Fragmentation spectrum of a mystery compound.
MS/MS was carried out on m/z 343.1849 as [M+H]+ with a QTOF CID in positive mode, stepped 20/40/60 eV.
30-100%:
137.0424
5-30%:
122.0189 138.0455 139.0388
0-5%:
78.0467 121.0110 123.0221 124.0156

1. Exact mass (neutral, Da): 342.1766
2. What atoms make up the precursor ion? C20H27N2OS+
3. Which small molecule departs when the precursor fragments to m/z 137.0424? C12H18N2O
4. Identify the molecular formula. C20H26N2OS
5. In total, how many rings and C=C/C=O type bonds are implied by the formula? 9
6. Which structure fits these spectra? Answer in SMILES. CSc1ccc(CN(C)C(C)C(=O)NCc2ccc(C)cc2)cc1
7. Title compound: 2-[methyl({[4-(methylsulfanyl)phenyl]methyl})amino]-N-[(4-methylphenyl)methyl]propanamide
